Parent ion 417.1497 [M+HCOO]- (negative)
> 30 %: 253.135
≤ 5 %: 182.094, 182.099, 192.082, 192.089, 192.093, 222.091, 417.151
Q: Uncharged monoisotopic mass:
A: 372.1508
Q: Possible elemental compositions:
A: C12H23ClF6N4 (-0.1 ppm), C14H30Cl2N4OS (-0.6 ppm), C20H24N2O3S (+2.0 ppm), C11H29N6O2PS2 (-4.3 ppm); 95 CHNOPSFCl formulas within 10 ppm
Q: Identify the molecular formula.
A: C20H24N2O3S
Q: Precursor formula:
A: C21H25N2O5S-
Q: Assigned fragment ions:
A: 253.135 C16H17N2O-; 222.091 C15H12NO-
Q: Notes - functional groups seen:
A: amide, sulfone, aniline nitrogen, benzene ring
Q: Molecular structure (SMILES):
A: CN(C(=O)CNc1ccccc1Cc1ccccc1)C1CCS(=O)(=O)C1
Q: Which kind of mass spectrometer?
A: Bruker timsTOF Pro 2
Q: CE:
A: 20/40/60 eV combined
Q: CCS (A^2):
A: 192.8
